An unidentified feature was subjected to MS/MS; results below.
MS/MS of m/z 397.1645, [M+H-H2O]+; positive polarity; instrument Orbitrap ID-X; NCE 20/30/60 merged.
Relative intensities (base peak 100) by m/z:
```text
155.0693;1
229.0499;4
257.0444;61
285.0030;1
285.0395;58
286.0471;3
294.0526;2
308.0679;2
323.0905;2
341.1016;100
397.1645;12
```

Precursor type [M+H-H2O]+; M(neutral) = 397.1645 + 17.0033 = 414.1678 Da.
Candidates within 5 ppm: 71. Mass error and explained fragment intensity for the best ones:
C23H26O7 -0.2 ppm, 98%
C11H27ClN10O3S +0.3 ppm, 99%
C17H19FN10O2 +0.3 ppm, 94%
C21H28F2O4S +0.4 ppm, 96%
C17H33ClFN2O2PS +1.2 ppm, 96%
Rather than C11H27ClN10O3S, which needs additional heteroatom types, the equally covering C23H26O7 is selected (-0.2 ppm, RDBE 11).
Proposed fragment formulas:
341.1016 C19H17O6+, loss of butene (C4H8)
286.0471 C15H10O6+, loss of C8H15
285.0395 C15H9O6+, loss of C8H16
257.0444 C14H9O5+, loss of C9H16O
229.0499 C13H9O4+, loss of C10H16O2
Explained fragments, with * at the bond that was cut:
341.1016 *Cc1c(O)c(O)cc2oc3cc(O)c(CC=C(C)C)c(O)c3c(=O)c12
So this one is Garcinone C, C23H26O7, with SMILES c12cc(O)c(O)c(CCC(C)(C)O)c1c(=O)c1c(O)c(CC=C(C)C)c(O)cc1o2.
Which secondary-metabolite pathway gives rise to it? Shikimates and Phenylpropanoids; Xanthones
Known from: Garcinia mangostana, Garcinia xipshuanbannaensis
